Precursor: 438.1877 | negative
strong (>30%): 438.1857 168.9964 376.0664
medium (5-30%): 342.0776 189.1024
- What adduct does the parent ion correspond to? [M+Cl]-
- Mass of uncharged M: 403.2184
- Molecular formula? C21H27F2N5O
- How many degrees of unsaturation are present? 10
- Identify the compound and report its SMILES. CCNc1cc(N2CCCC(CCC(=O)NCc3cc(F)cc(F)c3)C2)ncn1
- Instrument: Orbitrap ID-X, MSn scans merged into one pseudo-MS2
- Energy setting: stepped or merged NCE 15/20/40/60
